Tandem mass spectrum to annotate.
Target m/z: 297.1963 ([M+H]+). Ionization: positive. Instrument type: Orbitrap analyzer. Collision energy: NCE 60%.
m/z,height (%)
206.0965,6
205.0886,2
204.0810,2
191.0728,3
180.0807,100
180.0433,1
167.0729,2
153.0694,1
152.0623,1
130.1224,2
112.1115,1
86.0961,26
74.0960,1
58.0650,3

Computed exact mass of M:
296.1889
Identify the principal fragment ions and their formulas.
206.0965 C15H12N+, 191.0728 C14H9N+, 180.0807 C13H10N+, 86.0961 C5H12N+, 58.0650 C3H8N+
Loss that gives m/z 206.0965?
C4H13NO
Molecular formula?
C19H24N2O
Calc. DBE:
9
Resolved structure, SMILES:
n1(CC(O)CN(CC)CC)c2ccccc2c2ccccc21
